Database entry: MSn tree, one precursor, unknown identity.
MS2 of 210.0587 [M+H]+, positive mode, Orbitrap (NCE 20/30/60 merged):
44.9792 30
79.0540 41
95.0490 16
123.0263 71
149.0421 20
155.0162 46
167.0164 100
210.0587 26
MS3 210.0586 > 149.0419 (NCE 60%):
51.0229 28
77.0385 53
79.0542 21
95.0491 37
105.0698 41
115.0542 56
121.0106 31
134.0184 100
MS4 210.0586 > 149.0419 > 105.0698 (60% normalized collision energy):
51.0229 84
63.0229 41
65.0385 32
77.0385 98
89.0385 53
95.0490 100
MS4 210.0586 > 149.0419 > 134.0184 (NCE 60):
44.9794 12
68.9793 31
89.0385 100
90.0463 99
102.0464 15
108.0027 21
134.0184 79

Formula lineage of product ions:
C10H12NO2S+ -(CH3NO2)-> C9H9S+ -(CS)-> C8H9+
C10H12NO2S+ -(CH3NO2)-> C9H9S+ -(CH3)-> C8H6S+
{"formula": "C10H11NO2S", "smiles": "O=C(O)c1cc2c(s1)CN(C1CC1)C2"}
